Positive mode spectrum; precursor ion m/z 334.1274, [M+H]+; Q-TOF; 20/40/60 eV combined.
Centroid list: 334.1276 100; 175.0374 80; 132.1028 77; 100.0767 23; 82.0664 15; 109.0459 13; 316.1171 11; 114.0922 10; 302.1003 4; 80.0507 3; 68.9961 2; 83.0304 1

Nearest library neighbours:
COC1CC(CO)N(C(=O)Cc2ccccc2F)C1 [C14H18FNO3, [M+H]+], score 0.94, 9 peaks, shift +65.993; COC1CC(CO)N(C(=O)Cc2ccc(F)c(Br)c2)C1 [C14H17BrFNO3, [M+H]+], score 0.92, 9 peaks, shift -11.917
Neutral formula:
C15H18F3NO4
Identify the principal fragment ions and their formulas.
316.1171 C15H17F3NO3+, 175.0374 C8H6F3O+, 132.1028 C6H14NO2+, 100.0767 C5H10NO+, 82.0664 C5H8N+
Annotated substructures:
amide; alcohol; methoxy; benzene ring; pyrrolidine; trifluoromethyl
Report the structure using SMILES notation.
COC1CC(CO)N(C(=O)Cc2ccc(OC(F)(F)F)cc2)C1
